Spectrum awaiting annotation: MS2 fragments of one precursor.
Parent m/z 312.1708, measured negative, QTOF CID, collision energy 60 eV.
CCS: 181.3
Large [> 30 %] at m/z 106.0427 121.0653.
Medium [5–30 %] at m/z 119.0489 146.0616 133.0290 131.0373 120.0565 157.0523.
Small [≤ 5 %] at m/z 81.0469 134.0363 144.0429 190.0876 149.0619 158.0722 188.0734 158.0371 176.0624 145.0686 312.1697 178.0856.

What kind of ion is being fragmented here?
[M-H]-
Deduce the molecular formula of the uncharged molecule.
C18H23N3O2
Q: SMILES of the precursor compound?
C1CC(c2ccnn2C)CCN1C(=O)c1ccc(CC)cc1O
